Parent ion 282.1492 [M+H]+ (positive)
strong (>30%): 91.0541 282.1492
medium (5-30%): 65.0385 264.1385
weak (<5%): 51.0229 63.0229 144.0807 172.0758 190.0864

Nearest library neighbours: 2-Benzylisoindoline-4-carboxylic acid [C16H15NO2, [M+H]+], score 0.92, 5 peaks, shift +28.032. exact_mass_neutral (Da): 281.1416. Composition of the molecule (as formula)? C18H19NO2. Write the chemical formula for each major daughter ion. 264.1385 C18H18NO+; 190.0864 C11H12NO2+; 91.0541 C7H7+. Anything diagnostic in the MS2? 91.0541 = benzyl/tropylium. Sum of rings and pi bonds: 10. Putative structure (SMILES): c1(C2CN(Cc3ccccc3)CC2C(=O)O)ccccc1. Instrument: Orbitrap ID-X, MSn scans merged into one pseudo-MS2. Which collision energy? merged NCE 20/30/40/60.
